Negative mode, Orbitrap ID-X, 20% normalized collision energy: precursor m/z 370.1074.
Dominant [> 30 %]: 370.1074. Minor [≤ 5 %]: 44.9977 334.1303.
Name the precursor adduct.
[M-H]-
What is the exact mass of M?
371.1149
What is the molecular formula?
C18H18ClN5O2
Major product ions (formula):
334.1303 C18H16N5O2-
Write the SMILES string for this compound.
c12nc(NCc3ccccc3Cl)ncc1c(=O)n(C1CCCC1)c(=O)[nH]2
Best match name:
7-[(2-chlorobenzyl)amino]-3-cyclopentylpyrimido[4,5-d]pyrimidine-2,4(1H,3H)-dione
